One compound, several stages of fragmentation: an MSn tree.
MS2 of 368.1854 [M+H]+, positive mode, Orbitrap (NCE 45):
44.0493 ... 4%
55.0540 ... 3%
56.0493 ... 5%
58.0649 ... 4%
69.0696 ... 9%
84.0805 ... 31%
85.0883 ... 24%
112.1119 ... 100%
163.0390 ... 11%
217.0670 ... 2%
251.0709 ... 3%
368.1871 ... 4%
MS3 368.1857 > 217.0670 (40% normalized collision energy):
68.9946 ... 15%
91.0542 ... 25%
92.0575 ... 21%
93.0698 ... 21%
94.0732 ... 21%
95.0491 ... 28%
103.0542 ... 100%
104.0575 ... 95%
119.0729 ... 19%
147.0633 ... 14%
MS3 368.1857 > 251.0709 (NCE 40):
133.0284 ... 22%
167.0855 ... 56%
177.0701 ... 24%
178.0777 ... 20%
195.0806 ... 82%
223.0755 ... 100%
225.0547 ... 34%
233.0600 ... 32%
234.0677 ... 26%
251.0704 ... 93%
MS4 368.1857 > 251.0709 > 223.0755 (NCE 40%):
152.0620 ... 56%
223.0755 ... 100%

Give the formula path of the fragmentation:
C22H26NO4+ -(C6H15NO)-> C16H11O3+ -(CO)-> C15H11O2+
Formula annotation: C22H25NO4. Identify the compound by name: Pitofenone. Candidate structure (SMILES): COC(=O)c1ccccc1C(=O)c1ccc(OCCN2CCCCC2)cc1.
